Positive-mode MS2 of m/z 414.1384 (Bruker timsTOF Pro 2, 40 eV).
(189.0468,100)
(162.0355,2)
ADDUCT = [M+H]+
FORMULA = C22H21ClFN3O2
FRAGMENTS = 189.0468 C12H10Cl+
SMILES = C1CC(CNC(=O)c2c[nH]nc2-c2ccccc2F)(c2cccc(Cl)c2)CCO1
